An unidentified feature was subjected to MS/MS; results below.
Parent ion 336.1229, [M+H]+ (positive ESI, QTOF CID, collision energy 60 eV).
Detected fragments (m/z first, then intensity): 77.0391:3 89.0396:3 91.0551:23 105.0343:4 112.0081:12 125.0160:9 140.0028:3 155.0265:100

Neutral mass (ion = [M+H]+): 336.1229 - 1.0073 = 335.1156 Da.
The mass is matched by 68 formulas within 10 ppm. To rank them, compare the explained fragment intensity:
C10H15F2N7O4 +0.8 ppm, 100%
C12H21N3O6S +1.5 ppm, 100%
C15H18ClN5O2 +2.2 ppm, 100%
C13H17N7O2S -2.4 ppm, 100%
C10H19Cl2N9 +4.7 ppm, 100%
Same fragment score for C15H18ClN5O2 and C10H19Cl2N9; reported formula C15H18ClN5O2 (error +2.2 ppm, RDBE 9).
Which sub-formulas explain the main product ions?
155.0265 C8H8ClO+, loss of C7H11N5O
125.0160 C7H6Cl+, loss of C8H13N5O2; chlorobenzyl
112.0081 C6H5Cl+, loss of C9H14N5O2
105.0343 C7H5O+, loss of C8H14ClN5O
91.0551 C7H7+, loss of C8H12ClN5O2; benzyl/tropylium
Fragments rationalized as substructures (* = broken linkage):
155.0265 *Cc1ccc(OC)cc1Cl
125.0160 *Cc1ccc(*)cc1Cl
112.0081 *c1ccc(*)c(Cl)c1
105.0343 *c1ccc(OC)cc1*
ID: COc1ccc(CN2CCC(n3cc(C(N)=O)nn3)C2)c(Cl)c1  FORMULA: C15H18ClN5O2
